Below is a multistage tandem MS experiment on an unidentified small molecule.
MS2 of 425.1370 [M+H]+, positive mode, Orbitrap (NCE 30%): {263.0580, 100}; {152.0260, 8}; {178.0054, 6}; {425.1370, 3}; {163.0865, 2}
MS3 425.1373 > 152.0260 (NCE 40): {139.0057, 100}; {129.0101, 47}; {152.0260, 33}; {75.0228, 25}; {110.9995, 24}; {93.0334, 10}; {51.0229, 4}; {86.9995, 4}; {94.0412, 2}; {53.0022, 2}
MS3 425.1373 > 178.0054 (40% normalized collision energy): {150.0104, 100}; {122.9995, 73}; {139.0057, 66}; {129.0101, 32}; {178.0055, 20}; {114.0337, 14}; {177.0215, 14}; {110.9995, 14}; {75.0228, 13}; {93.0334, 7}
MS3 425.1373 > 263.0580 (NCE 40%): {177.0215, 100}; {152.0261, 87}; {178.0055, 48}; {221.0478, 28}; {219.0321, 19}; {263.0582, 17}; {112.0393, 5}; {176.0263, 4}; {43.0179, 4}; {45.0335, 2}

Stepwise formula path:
C22H22ClN4O3+ -(C14H15N3O3)-> C8H7ClN+
C22H22ClN4O3+ -(C13H17N3O2)-> C9H5ClNO+
C22H22ClN4O3+ -(C9H10N2O)-> C13H12ClN2O2+
Composition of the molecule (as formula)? C22H21ClN4O3. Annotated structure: Cc1nn(CCNC(=O)c2c(-c3ccccc3Cl)noc2C)c(C)c1-c1ccco1.
